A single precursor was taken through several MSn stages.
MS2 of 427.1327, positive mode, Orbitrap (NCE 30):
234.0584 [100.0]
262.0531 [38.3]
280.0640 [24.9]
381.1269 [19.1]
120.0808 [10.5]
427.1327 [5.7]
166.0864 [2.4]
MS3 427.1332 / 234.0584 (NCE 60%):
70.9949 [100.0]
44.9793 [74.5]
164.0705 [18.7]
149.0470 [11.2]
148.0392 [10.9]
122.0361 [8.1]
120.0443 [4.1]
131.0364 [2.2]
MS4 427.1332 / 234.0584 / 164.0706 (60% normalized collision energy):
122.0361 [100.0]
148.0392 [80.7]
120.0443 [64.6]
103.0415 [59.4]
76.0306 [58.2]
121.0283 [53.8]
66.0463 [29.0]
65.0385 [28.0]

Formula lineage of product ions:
C22H23N2O5S+, minus C10H11NO3 gives C12H12NO2S+, minus C3H2S gives C9H10NO2+
1. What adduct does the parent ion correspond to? [M+H]+
2. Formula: C22H22N2O5S
3. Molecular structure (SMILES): COc1cccc(-c2nc(CC(=O)NC(Cc3ccccc3)C(=O)O)cs2)c1OC
